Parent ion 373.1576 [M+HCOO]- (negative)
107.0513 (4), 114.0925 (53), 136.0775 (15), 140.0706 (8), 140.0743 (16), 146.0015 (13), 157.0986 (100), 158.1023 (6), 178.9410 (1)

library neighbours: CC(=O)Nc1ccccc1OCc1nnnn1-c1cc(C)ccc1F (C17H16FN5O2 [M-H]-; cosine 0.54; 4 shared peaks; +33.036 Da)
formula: C16H22F2N2O3
precursor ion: C17H23F2N2O5-
fragments: 157.0986 C7H13N2O2-; 140.0706 C7H10NO2-; 114.0925 C6H12NO-
groups: alcohol, urea, benzene ring
name: 1-{2-[2-(difluoromethoxy)phenyl]ethyl}-3-(2-hydroxycyclohexyl)urea
smiles: c1(OC(F)F)ccccc1CCNC(=O)NC1CCCCC1O
instrument: Bruker timsTOF Pro 2
collision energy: 40 eV
ccs: 178.7
